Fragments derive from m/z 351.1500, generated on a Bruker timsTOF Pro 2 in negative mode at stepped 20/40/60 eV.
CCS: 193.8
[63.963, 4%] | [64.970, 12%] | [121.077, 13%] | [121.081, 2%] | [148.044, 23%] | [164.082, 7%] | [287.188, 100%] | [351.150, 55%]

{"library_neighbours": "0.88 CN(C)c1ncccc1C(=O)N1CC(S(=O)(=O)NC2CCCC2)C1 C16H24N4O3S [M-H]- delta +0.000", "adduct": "[M-H]-", "formula": "C16H24N4O3S", "fragments": "164.082 C8H10N3O-; 148.044 C5H10NO2S-; 121.077 C7H9N2-; 64.970 HO2S-; 63.963 O2S-", "smiles": "CN(C)c1ccc(C(=O)N2CC(S(=O)(=O)NC3CCCC3)C2)cn1"}
